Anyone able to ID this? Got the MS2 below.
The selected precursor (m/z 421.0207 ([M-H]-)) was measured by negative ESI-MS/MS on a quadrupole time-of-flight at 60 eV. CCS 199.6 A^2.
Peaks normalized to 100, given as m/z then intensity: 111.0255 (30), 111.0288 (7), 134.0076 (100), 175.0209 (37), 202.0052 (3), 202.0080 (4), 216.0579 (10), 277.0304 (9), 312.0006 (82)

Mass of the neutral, [M-H]- basis: 421.0207 + 1.0073 = 422.0280 Da
Mass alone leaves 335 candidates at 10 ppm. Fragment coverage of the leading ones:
C16H7FN10S2 -0.2 ppm, 100%
C17H7ClN8O4 +0.2 ppm, 100%
C14H10N6O8S -0.3 ppm, 100%
C17H15ClN4O3S2 +1.3 ppm, 100%
Fragment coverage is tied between C17H15ClN4O3S2 and C16H7FN10S2; the assignment is C17H15ClN4O3S2 (+1.3 ppm, RDBE 12).
Fragment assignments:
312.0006 C15H7ClN3OS-, loss of C2H7NO2S
202.0080 C9H4N3OS-, loss of C8H10ClNO2S
134.0076 C7H4NS-, loss of C10H10ClN3O3S
Product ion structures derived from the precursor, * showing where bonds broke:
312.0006 *c1ccc(Cl)c(C(=O)Nc2nc(-c3ccccn3)cs2)c1
202.0080 *C(=O)Nc1nc(-c2ccccn2)cs1
We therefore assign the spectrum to CN(C)S(=O)(=O)c1ccc(Cl)c(C(=O)Nc2nc(-c3ccccn3)cs2)c1, a compound of formula C17H15ClN4O3S2.
